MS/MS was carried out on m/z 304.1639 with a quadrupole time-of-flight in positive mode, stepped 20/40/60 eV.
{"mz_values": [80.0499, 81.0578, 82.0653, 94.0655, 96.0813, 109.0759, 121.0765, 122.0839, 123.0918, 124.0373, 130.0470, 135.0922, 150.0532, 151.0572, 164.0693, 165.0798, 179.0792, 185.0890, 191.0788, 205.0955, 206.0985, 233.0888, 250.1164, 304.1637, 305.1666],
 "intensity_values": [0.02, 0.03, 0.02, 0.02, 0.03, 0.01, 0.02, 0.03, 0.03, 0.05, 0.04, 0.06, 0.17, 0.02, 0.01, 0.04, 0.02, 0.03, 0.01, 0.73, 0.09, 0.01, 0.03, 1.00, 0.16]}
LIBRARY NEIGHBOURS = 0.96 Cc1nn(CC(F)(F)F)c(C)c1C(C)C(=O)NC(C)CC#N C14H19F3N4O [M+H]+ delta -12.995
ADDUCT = [M+H]+
FORMULA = C14H20F3N3O
PRECURSOR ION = C14H21F3N3O+
SMILES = C=CC(C)NC(=O)C(C)c1c(C)nn(CC(F)(F)F)c1C
